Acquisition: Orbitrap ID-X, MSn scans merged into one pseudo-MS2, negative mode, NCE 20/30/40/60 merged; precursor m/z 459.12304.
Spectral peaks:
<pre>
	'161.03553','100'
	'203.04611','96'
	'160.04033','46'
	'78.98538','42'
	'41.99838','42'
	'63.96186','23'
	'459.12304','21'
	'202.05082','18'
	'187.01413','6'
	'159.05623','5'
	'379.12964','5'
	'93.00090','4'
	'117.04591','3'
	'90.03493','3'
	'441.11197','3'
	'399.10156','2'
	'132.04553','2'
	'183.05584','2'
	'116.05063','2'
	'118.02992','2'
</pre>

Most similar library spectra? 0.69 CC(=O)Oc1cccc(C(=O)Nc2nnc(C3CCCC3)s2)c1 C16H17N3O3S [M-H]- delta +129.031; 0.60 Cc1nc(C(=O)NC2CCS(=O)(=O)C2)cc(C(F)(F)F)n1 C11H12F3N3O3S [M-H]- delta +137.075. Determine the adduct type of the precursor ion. [M-H]-. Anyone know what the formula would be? C22H24N2O7S. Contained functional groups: amide; imide; sulfone; methoxy; benzene ring. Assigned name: Apremilast. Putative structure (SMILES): CCOc1cc(C(CS(C)(=O)=O)N2C(=O)c3cccc(NC(C)=O)c3C2=O)ccc1OC.
